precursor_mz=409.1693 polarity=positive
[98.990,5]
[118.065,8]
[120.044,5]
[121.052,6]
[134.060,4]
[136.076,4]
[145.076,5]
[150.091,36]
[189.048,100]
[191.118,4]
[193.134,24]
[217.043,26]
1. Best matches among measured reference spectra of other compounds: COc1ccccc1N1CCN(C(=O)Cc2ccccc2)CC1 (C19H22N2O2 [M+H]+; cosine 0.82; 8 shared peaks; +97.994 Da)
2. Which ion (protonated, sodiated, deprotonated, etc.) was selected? [M+H]+
3. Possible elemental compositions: C22H24N4O2S (+0.1 ppm), C22H30ClO3P (-0.2 ppm), C16H29ClF4N2OS (-1.2 ppm); 74 CHNOPSFCl formulas within 5 ppm
4. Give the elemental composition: C22H24N4O2S
5. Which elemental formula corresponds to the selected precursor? C22H25N4O2S+
6. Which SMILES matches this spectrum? COc1ccccc1N1CCN(C(=O)Cc2csc(Nc3ccccc3)n2)CC1
7. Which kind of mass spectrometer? Orbitrap ID-X
8. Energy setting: 60% (normalized)
